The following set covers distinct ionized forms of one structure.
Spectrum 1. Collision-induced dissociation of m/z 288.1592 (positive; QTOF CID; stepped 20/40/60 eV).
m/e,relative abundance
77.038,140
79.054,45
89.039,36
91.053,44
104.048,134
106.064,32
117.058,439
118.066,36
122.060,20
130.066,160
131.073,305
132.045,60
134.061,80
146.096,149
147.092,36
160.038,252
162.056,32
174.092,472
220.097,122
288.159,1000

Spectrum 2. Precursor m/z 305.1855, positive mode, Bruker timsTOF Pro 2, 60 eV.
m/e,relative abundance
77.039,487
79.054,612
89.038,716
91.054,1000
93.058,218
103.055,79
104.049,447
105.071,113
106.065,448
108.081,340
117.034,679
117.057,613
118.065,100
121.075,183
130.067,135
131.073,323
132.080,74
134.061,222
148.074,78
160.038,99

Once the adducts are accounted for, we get 304.1785 from 288.1592 as [M+H-NH3]+; 304.1782 from 305.1855 as [M+H]+.
{"formula": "C17H24N2O3", "fragments": "from the [M+H-NH3]+ precursor, 174.092 C11H12NO+, 160.038 C9H6NO2+, 146.096 C10H12N+, 117.058 C8H7N+, 77.038 C6H5+", "smiles": "CCC(OC1CCCC1)C(=O)Nc1cc(C(N)=O)ccc1C"}
